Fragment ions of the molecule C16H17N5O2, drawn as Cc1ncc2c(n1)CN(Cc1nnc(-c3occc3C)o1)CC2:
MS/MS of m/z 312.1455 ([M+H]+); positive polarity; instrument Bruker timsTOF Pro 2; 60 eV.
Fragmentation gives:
**High** 148.087, 133.077, 134.072, 149.095, 121.077, 162.103
**Mid** 107.061, 122.084
